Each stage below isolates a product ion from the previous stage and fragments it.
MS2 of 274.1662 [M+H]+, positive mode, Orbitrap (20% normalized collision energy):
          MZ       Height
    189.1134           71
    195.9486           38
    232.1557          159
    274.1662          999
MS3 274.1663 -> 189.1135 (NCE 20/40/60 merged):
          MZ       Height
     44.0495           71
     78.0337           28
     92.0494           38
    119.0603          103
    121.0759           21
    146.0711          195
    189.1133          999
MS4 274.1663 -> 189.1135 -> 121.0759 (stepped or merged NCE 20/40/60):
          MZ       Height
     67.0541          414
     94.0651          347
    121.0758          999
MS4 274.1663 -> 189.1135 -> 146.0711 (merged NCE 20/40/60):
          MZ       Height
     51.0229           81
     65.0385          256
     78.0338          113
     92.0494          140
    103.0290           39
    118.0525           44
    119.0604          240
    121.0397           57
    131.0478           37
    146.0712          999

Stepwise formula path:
C14H20N5O+ -(C4H7NO)-> C10H13N4+ -(C2H5N)-> C8H8N3+
Q: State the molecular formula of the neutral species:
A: C14H19N5O
Q: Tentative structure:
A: CC(=O)N1CCN(c2ncnc3[nH]c(C)c(C)c23)CC1
